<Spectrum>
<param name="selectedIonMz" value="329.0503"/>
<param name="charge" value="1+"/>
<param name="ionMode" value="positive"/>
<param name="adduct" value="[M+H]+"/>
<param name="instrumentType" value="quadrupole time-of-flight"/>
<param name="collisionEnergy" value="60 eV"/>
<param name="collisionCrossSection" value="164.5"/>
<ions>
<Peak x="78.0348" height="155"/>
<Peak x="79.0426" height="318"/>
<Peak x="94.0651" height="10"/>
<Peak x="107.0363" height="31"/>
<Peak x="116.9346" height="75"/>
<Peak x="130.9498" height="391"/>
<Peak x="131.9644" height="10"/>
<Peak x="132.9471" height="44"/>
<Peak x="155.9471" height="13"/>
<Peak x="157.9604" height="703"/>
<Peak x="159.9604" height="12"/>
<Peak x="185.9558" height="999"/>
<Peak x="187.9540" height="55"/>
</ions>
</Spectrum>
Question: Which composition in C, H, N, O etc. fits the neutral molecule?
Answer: C13H17BrN2O3
Question: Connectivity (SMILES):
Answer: c1(C(=O)N(CC(C)C(=O)O)C2CC2)cc(Br)cn1C
